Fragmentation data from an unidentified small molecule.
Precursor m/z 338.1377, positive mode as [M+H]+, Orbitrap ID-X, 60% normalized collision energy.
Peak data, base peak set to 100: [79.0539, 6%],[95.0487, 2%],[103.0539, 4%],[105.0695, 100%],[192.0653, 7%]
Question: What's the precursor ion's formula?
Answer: C20H20NO4+
Question: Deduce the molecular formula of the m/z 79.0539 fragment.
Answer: C6H7+
Question: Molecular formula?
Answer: C20H19NO4
Question: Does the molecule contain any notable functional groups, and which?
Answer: ester; methoxy; benzene ring; pyridine
Question: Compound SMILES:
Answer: COC(=O)c1cc(OCc2ccccc2C)c2cc(OC)ccc2n1
